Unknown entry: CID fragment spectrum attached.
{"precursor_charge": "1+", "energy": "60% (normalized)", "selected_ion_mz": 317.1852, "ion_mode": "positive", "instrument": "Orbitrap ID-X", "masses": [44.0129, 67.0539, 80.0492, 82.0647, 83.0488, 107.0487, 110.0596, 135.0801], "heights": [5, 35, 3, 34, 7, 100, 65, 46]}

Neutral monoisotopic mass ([M+H]+): 317.1852 - 1.0073 = 316.1779 Da
At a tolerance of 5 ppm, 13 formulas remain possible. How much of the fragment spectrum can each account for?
C13H25ClN6O +0.3 ppm, 100%
C12H25N6O2P +0.8 ppm, 100%
C18H24N2O3 -2.4 ppm, 100%
C11H21FN8O2 +2.4 ppm, 100%
Fragment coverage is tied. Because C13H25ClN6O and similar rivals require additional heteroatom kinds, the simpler C18H24N2O3 is chosen (-2.4 ppm; RDBE 8).
Main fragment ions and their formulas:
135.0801 C9H11O+, loss of C9H14N2O2
110.0596 C6H8NO+, loss of C12H17NO2
107.0487 C7H7O+, loss of C11H18N2O2; hydroxybenzyl
82.0647 C5H8N+, loss of C13H17NO3
67.0539 C5H7+, loss of C13H18N2O3
Bond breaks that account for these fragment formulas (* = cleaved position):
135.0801 *Cc1ccc(OCC)cc1
So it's CCOc1ccc(CC(=O)NCC(c2ccco2)N(C)C)cc1, which fits C18H24N2O3.
